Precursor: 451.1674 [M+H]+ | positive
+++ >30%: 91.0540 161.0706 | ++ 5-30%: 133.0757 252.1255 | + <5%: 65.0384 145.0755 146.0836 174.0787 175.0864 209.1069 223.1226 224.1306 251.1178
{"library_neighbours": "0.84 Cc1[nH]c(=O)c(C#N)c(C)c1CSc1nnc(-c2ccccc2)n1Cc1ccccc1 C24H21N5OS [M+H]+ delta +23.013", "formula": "C25H26N2O4S", "precursor_ion": "C25H27N2O4S+", "diagnostic_ions": "91.0540 = benzyl/tropylium", "smiles": "c1(S(=O)(=O)Nc2ccc3c(c2)CCC(=O)N3Cc2ccccc2)cc(C)ccc1OCC", "instrument": "Orbitrap ID-X", "collision_energy": "NCE 60%"}
